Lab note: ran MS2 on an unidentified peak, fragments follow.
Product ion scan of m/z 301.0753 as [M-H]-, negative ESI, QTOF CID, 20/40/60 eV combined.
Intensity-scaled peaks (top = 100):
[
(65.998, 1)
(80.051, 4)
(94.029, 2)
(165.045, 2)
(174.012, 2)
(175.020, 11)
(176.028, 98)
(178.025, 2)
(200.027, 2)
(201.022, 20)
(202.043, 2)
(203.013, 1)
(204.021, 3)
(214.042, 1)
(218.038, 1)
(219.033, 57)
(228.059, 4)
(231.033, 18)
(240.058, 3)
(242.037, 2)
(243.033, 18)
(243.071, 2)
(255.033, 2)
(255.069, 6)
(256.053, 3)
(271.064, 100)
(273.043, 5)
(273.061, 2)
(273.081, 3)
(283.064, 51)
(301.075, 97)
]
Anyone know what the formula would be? C16H15ClN2O2
Structure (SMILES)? O=C(c1cc(-c2ccc(Cl)cc2)c[nH]1)N1CCC12COC2
